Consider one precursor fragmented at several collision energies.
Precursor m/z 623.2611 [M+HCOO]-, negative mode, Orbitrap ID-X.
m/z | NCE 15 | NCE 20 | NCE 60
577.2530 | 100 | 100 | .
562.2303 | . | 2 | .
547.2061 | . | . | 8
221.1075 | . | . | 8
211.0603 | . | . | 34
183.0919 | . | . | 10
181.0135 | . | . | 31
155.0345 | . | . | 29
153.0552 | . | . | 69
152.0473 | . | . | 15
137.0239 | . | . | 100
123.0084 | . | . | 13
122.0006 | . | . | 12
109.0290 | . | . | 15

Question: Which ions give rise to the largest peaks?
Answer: 577.2530 C32H37N2O8-, 211.0603 C10H11O5-, 155.0345 C7H7O4-, 153.0552 C8H9O3-, 152.0473 C8H8O3-, 109.0290 C6H5O2-
Question: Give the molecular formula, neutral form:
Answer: C32H38N2O8
Question: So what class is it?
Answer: Alkaloids and derivatives / Yohimbine alkaloids
Question: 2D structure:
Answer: c1(OC)cc(C(=O)OC2CC3CN4CCc5c([nH]c6ccccc56)C4CC3C(C(=O)OC)C2OC)cc(OC)c1OC
Question: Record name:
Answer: Deserpidine
